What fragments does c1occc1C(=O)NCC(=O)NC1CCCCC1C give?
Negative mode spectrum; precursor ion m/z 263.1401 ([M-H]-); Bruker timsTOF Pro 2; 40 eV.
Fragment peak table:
67.0198 ... 100
82.0293 ... 10
94.0288 ... 9
99.0201 ... 12
124.0417 ... 25
167.1198 ... 40
169.1334 ... 47
195.1140 ... 44
CCS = 166.1
